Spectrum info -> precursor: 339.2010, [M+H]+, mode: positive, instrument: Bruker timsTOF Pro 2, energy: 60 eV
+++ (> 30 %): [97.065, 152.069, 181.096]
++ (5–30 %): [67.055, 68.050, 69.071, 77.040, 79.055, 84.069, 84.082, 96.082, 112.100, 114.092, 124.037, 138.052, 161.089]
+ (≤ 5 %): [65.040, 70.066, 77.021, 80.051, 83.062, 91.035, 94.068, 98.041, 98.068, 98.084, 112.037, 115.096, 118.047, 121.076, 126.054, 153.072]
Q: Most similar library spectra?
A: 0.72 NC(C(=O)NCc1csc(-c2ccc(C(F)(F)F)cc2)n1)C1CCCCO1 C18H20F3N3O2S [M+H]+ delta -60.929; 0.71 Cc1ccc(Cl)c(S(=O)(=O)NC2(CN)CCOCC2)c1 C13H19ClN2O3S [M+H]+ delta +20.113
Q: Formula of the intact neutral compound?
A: C14H25F3N4O2
Q: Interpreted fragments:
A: 181.096 C7H12F3N2+, 152.069 C6H9F3N+, 124.037 C4H5F3N+, 97.065 C6H9O+, 67.055 C5H7+
Q: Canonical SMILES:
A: NC(C(=O)NCC(N1CCNCC1)C(F)(F)F)C1CCOCC1
